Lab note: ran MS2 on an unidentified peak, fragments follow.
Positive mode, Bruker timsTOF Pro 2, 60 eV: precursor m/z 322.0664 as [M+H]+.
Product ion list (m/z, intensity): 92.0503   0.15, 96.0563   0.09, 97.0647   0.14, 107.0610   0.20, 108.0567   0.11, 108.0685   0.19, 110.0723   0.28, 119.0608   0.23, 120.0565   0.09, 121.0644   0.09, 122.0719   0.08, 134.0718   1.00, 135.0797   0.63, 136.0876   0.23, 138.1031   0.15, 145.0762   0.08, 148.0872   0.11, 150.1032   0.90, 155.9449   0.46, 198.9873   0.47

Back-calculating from [M+H]+, 322.0664 - 1.0073 yields a neutral mass of 321.0591 Da.
Allowing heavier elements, C13H16BrN5 fits at +0.7 ppm (RDBE 8).
Going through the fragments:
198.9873 C7H8BrN2+, loss of C6H9N3
155.9449 C5H3BrN+, loss of C8H14N4
150.1032 C8H12N3+, loss of C5H5BrN2
136.0876 C7H10N3+, loss of C6H7BrN2
135.0797 C7H9N3+, loss of C6H8BrN2
134.0718 C7H8N3+, loss of C6H9BrN2
110.0723 C5H8N3+, loss of C8H9BrN2
Formula C13H16BrN5 - structure n1cn(C)c(C2CCCN(c3ncccc3Br)C2)n1.
